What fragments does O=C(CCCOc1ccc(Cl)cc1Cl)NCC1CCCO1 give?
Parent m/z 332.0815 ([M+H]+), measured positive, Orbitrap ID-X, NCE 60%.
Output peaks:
(41.0384 17), (43.0177 31), (57.0696 28), (67.0539 53), (69.0331 88), (85.0644 100), (86.0596 28), (102.0909 56)
